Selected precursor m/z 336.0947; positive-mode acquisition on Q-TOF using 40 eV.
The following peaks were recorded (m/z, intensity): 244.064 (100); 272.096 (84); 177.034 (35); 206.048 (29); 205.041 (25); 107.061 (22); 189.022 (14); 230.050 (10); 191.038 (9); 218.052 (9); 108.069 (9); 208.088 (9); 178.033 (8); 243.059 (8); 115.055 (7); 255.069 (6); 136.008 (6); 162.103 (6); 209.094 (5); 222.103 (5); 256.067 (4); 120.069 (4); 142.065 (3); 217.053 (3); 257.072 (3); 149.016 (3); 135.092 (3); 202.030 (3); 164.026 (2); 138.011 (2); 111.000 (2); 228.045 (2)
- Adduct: [M+H]+
- Molecule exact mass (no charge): 335.0859
- Molecular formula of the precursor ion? C16H19ClN3OS+
- Assign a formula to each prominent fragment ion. 272.096 C15H15ClN3+; 244.064 C13H11ClN3+; 206.048 C10H9ClN3+; 191.038 C10H8ClN2+; 189.022 C10H6ClN2+
- What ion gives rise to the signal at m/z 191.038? C10H8ClN2+
- Neutral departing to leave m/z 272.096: CH4OS
- Empirical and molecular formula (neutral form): C16H18ClN3OS
- What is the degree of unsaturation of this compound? 9
- Substructure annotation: aniline nitrogen; benzene ring; aryl chloride
- Inferred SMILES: CS(=O)C1(CNc2ccc(-c3ccccc3Cl)nn2)CCC1
